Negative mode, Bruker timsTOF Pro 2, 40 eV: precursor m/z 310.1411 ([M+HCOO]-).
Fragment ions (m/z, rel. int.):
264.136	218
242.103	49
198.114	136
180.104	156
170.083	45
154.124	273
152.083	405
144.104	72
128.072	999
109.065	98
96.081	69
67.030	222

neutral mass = 265.1426
neutral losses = CH2O2 (formic acid from the adduct) to 264.136
formula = C13H19N3O3
rdbe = 6
groups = carboxylic acid, amide, pyrazole
smiles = Cn1cc(CCC(=O)NC2CCCC2C(=O)O)cn1
